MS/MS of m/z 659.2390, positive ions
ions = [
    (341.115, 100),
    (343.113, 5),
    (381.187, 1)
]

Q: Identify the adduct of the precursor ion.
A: [2M+Na]+
Q: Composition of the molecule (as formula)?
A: C16H19ClN4O
Q: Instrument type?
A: Bruker timsTOF Pro 2
Q: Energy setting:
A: 20 eV
Q: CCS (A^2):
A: 253.6
